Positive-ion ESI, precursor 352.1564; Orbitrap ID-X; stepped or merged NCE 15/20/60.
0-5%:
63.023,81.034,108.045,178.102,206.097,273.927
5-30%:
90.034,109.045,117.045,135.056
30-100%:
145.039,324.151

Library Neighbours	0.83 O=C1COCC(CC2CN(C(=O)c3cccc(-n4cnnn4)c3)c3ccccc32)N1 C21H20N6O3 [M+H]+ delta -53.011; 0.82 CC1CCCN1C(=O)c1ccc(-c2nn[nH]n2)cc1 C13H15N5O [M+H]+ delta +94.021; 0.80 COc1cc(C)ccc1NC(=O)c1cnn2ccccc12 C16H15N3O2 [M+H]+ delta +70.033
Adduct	[M+H]+
Neutral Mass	351.1495
Candidate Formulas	C12H26N5O3PS (-0.8 ppm), C19H18FN5O (-1.2 ppm), C15H27Cl2N3O2 (+3.1 ppm), C12H24F3NO7 (-3.9 ppm); 26 CHNOPSFCl formulas within 5 ppm
Formula	C19H18FN5O
Smiles	O=C(c1cccc(-n2cnnn2)c1)N1CCCC1Cc1ccc(F)cc1
